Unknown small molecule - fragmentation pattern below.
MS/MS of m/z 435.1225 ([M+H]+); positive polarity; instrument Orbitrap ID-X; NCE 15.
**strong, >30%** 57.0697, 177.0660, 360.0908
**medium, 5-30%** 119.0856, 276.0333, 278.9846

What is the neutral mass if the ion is [M+H]+? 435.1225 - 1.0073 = 434.1152 Da.
Elemental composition C20H22N2O7S (+1.0 ppm, RDBE 11), picked from 136 formulas within 5 ppm.
Main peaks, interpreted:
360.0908 C18H18NO5S+, loss of glycine (C2H5NO2)
276.0333 C13H10NO4S+, loss of C7H13NO3
177.0660 C9H9N2O2+, loss of C11H14O5S
119.0856 C9H11+, loss of C11H12N2O7S
57.0697 C4H9+, loss of C16H14N2O7S; butyl cation
What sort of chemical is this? Benzenoids > Benzene and substituted derivatives > Benzoic acids and derivatives
Output: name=Sivelestat; formula=C20H22N2O7S; smiles=CC(C)(C)C(=O)Oc1ccc(S(=O)(=O)Nc2ccccc2C(=O)NCC(=O)O)cc1
Heads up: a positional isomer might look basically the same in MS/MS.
